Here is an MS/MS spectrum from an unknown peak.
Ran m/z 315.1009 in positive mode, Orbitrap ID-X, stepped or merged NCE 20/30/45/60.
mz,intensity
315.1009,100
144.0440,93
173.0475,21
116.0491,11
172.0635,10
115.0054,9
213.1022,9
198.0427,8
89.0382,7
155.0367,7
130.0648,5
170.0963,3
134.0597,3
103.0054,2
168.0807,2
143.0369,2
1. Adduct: [M+H]+
2. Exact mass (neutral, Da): 314.0934
3. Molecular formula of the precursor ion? C16H16ClN4O+
4. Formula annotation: C16H15ClN4O
5. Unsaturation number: 11
6. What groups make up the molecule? amide; benzene ring; indole; pyrazole; aryl chloride
7. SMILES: O=C(c1cc2ccccc2[nH]1)N1CC(Cn2cc(Cl)cn2)C1
